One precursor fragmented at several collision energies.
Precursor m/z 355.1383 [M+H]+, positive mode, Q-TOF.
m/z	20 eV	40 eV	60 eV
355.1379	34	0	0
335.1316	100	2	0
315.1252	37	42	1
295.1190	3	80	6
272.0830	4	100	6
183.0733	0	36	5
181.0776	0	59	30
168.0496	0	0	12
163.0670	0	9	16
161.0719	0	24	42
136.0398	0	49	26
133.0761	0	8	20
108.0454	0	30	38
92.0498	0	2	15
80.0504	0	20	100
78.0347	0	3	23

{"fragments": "335.1316 C16H17F2N4O2+, 315.1252 C16H16FN4O2+, 295.1190 C16H15N4O2+, 183.0733 C9H9F2N2+, 168.0496 C8H6F2N2+, 163.0670 C9H8FN2+, 136.0398 C7H6NO2+, 133.0761 C8H9N2+", "formula": "C16H17F3N4O2", "smiles": "Cn1ccc(C(=O)N2CCCC(c3ncc(C(F)(F)F)[nH]3)C2)cc1=O"}
